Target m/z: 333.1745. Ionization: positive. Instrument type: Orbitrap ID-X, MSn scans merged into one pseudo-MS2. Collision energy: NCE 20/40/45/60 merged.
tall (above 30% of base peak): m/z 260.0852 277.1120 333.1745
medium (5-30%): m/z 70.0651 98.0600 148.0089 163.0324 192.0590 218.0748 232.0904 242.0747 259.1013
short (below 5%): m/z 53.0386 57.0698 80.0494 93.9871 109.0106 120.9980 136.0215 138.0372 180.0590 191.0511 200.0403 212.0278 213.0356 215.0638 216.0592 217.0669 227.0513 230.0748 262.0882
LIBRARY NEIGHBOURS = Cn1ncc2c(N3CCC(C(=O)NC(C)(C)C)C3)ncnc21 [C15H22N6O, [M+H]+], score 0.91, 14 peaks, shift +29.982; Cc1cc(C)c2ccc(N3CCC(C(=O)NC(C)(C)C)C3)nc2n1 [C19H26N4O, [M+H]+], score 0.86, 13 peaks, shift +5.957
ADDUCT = [M+H]+
NEUTRAL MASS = 332.1671
FORMULA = C17H24N4OS
FRAGMENTS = 277.1120 C13H17N4OS+; 260.0852 C13H14N3OS+; 163.0324 C8H7N2S+
NEUTRAL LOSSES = C4H8 (butene) to 277.1120
SMILES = n1cnc2sc(CC)cc2c1N1CCC(C(=O)NC(C)(C)C)C1
